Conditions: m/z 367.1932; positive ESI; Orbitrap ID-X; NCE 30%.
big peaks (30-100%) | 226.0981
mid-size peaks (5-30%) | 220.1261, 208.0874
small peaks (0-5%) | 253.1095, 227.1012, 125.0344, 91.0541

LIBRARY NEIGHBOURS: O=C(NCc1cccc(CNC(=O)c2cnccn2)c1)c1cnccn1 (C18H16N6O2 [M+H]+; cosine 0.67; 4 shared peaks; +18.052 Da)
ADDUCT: [M+H-H2O]+
FORMULA: C19H25BN4O4
FRAGMENTS: 226.0981 C13H12N3O+, 208.0874 C13H10N3+, 91.0541 C7H7+
CLASS: Carboxylic acids and derivatives / Amino acids, peptides, and analogues
SMILES: CC(C)CC(NC(=O)C(Cc1ccccc1)NC(=O)c1cnccn1)B(O)O
NAME: Bortezomib
